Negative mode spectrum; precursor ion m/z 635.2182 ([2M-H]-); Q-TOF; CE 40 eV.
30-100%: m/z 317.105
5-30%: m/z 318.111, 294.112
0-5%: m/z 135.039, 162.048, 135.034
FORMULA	C15H15FN4O3
FRAGMENTS	317.105 C15H14FN4O3-
GROUPS	carboxylic acid, amide, benzene ring, aryl fluoride
SMILES	O=C(NC1CCC(C(=O)O)C1)c1cnn(-c2ccc(F)cc2)n1
